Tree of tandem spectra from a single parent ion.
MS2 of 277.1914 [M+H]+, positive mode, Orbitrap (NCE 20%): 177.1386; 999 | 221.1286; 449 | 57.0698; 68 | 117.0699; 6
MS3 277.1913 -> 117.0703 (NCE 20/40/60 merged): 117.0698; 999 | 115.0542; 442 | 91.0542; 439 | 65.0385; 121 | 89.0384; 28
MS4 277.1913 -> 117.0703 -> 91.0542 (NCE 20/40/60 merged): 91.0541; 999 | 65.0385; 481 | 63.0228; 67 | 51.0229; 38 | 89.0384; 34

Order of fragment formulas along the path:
C16H25N2O2+ -(C7H16N2O2)-> C9H9+ -(C2H2)-> C7H7+
{"formula": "C16H24N2O2", "smiles": "N1(C(=O)OC(C)(C)C)CCNC(Cc2ccccc2)C1", "name": "1-BOC-3-BENZYLPIPERAZINE"}
